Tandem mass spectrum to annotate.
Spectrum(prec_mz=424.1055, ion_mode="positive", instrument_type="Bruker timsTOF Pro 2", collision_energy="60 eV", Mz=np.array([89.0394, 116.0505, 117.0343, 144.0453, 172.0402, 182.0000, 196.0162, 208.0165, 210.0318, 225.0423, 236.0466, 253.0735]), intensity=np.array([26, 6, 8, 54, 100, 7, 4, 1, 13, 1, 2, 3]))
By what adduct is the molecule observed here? [M+H]+
Molecular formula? C18H16F3N5O2S
Compound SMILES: O=C(c1c[nH]c(=O)c2ccccc12)N1CCCN(c2nnc(C(F)(F)F)s2)CC1
